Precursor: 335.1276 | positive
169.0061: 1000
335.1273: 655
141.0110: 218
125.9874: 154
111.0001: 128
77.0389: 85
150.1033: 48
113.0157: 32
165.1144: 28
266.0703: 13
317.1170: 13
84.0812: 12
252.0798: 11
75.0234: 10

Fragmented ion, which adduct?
[M+H]+
Formula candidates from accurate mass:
C16H19ClN4O2 (+2.0 ppm), C11H19ClF4N4O (+5.9 ppm), C19H23FS2 (-6.6 ppm), C12H23N4O3PS (-7.6 ppm), C11H21F3N2O4S (+8.7 ppm); 74 CHNOPSFCl formulas within 10 ppm
Molecular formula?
C16H19ClN4O2
Q: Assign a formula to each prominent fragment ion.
169.0061 C8H6ClO2+, 150.1033 C8H12N3+, 141.0110 C7H6ClO+, 113.0157 C6H6Cl+, 111.0001 C6H4Cl+, 77.0389 C6H5+
Marker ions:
77.0389 = phenyl
Inferred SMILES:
COc1cc(C(=O)N2CCCCC2c2n[nH]c(C)n2)ccc1Cl
Instrument:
Bruker timsTOF Pro 2
CE:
20/40/60 eV combined
CCS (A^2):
181.6
